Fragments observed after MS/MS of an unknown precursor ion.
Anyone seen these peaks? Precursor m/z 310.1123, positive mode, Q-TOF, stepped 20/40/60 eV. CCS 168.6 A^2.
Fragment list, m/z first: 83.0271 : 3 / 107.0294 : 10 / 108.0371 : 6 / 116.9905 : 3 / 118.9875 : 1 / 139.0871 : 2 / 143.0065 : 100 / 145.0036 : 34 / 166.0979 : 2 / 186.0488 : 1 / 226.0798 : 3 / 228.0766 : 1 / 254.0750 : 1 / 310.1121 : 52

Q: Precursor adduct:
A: [M+H]+
Q: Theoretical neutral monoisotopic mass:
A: 309.1044
Q: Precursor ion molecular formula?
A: C15H18ClFN3O+
Q: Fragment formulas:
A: 226.0798 C12H14ClFN+, 143.0065 C7H5ClF+, 108.0371 C7H5F+, 107.0294 C7H4F+
Q: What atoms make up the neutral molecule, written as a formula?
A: C15H17ClFN3O
Q: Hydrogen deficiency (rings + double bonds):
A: 8
Q: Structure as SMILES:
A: Cc1noc(C2CCCN(Cc3c(F)cccc3Cl)C2)n1
